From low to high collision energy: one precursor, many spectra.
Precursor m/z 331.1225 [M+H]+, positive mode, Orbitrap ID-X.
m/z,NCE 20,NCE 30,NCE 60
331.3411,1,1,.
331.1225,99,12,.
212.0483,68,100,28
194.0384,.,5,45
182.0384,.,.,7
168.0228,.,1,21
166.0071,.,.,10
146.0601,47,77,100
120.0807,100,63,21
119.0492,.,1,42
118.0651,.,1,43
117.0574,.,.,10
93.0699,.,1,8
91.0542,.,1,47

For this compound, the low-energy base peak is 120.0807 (C8H10N+) and the high-energy base peak is 146.0601 (C9H8NO+).
Question: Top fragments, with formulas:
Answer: 212.0483 C8H10N3O2S+, 194.0384 C8H8N3OS+, 168.0228 C6H6N3OS+, 146.0601 C9H8NO+, 120.0807 C8H10N+, 118.0651 C8H8N+, 117.0574 C8H7N+, 91.0542 C7H7+
Question: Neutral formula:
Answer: C16H18N4O2S
Question: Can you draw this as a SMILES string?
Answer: O=C(Nc1nnc(C2CCOCC2)s1)N1Cc2ccccc2C1
